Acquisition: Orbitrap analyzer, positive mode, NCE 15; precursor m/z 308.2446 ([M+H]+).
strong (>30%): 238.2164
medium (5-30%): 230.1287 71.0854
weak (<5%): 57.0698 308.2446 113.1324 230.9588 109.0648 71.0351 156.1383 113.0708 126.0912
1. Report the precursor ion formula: C16H30N5O+
2. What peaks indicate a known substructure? 57.0698 = butyl cation
3. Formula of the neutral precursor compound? C16H29N5O
4. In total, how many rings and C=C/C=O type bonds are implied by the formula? 5
5. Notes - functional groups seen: amide
6. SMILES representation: n1nncn1C1(C(=O)NC(C)CCCC(C)C)CCCCC1
